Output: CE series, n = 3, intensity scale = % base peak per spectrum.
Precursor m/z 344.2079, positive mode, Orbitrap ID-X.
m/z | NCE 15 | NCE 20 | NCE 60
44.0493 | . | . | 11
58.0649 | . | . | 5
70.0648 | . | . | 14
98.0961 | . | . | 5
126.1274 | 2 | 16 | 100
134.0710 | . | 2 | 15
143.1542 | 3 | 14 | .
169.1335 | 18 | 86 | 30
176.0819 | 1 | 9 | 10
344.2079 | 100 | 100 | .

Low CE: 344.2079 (C18H26N5O2+) most intense. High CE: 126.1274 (C8H16N+) most intense.
adduct	[M+H]+
fragments	169.1335 C9H17N2O+, 143.1542 C8H19N2+, 134.0710 C7H8N3+, 126.1274 C8H16N+, 70.0648 C4H8N+, 44.0493 C2H6N+
formula	C18H25N5O2
smiles	Cc1nc(-c2cccc(NC(=O)NCCC3CCN(C)CC3)c2)no1
